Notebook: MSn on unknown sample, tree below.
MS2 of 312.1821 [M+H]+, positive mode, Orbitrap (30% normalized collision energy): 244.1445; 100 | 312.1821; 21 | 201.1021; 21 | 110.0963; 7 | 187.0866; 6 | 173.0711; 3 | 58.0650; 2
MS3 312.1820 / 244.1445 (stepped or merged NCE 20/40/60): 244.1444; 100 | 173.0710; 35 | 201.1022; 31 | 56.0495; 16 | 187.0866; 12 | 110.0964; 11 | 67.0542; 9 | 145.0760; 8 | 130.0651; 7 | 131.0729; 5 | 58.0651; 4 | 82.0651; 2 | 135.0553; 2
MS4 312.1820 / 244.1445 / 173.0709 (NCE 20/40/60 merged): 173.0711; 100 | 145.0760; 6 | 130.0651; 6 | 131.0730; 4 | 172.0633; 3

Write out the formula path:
C17H22N5O+, minus C3H4N2 gives C14H18N3O+, minus C4H9N gives C10H9N2O+
Which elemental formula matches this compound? C17H21N5O
Propose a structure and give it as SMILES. O=c1[nH]c2ccccc2n1C1CCN(CCn2cccn2)CC1
